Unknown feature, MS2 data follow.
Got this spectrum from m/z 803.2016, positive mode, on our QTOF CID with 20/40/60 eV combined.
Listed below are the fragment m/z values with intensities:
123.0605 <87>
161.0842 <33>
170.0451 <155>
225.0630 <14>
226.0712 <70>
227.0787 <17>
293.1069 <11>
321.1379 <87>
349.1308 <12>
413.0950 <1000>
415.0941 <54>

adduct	[2M+Na]+
neutral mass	390.1050
formula	C19H19FN2O4S
groups	sulfone; methoxy; benzene ring; aryl fluoride
name	5-{1-[(4-fluoro-2-methylphenyl)methanesulfonyl]ethyl}-3-(4-methoxyphenyl)-1,2,4-oxadiazole
smiles	c1(CS(=O)(=O)C(C)c2nc(-c3ccc(OC)cc3)no2)ccc(F)cc1C
